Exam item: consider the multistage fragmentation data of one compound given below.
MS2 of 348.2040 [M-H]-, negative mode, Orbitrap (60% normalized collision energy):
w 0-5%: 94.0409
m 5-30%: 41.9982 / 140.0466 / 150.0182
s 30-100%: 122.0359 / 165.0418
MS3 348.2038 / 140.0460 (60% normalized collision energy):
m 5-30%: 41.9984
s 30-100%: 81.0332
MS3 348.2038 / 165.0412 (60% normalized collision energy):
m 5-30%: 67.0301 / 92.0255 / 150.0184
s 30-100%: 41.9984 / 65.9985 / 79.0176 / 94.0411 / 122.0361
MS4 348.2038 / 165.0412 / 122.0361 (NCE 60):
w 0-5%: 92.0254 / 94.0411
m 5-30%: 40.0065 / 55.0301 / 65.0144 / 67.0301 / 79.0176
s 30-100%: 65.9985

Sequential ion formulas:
C17H26N5O3-, minus C11H21NO gives C6H5N4O2-, minus CHNO gives C5H4N3O-
What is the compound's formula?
C17H27N5O3
Putative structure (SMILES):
CC(C)CN(CC(C)C)C(=O)CCn1c(=O)c2[nH]cnc2n(C)c1=O
